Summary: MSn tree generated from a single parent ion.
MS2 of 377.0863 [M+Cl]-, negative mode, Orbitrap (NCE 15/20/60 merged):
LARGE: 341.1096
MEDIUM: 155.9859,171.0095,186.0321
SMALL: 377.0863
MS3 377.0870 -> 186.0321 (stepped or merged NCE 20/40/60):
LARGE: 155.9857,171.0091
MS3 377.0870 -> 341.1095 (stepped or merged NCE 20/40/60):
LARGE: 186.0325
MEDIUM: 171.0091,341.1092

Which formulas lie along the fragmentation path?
C16H23Cl2N2O2S- -(C8H14ClNS)-> C8H9ClNO2-
C16H23Cl2N2O2S- -(ClH)-> C16H22ClN2O2S-
formula: C16H23ClN2O2S
smiles: COc1cc(NC(=S)NC2CCCCCC2)c(OC)cc1Cl
